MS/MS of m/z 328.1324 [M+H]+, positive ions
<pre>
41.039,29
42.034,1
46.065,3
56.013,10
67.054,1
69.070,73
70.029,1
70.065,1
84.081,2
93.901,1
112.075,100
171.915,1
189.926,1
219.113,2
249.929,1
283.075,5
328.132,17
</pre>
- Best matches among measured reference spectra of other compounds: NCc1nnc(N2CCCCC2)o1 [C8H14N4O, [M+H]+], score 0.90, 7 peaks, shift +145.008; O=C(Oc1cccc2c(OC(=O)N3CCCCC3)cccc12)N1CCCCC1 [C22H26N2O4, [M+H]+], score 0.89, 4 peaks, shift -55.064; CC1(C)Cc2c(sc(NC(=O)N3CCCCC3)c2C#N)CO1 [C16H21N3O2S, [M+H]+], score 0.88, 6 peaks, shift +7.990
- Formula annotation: C14H21N3O4S
- Parent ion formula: C14H22N3O4S+
- Substructure-indicative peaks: 84.081 = tetrahydropyridinium (piperidine type)
- Report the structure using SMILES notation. O=S(=O)(Nc1cccc(OC(=O)N2CCCCC2)c1)N(C)C
- MS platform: Orbitrap ID-X, MSn scans merged into one pseudo-MS2
- Energy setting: merged NCE 20/30/40/60
